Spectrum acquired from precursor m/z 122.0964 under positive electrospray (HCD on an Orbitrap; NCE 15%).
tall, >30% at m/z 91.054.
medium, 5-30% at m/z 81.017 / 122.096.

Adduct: [M+H]+
Fragments: 91.054 C7H7+
Formula: C8H11N
Groups: secondary amine, benzene ring
Name: N-methylbenzylamine
Smiles: CNCc1ccccc1
